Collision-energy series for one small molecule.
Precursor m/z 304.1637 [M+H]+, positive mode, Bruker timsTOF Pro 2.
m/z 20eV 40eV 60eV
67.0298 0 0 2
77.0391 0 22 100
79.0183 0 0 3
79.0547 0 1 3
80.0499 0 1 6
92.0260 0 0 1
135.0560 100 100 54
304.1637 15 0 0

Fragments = 135.0560 C7H7N2O+
Formula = C14H20F3N3O
Smiles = CC(C)(C)CC(NC(=O)c1cc(C2CC2)[nH]n1)C(F)(F)F
Name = 5-cyclopropyl-N-(1,1,1-trifluoro-4,4-dimethylpentan-2-yl)-1H-pyrazole-3-carboxamide
